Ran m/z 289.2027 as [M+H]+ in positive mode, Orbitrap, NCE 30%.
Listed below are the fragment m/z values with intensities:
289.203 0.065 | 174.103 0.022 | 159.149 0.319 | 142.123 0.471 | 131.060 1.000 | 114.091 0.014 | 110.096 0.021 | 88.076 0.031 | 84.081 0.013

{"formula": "C16H24N4O", "smiles": "COCCN1CCC(NCc2ccc3nc[nH]c3c2)CC1"}
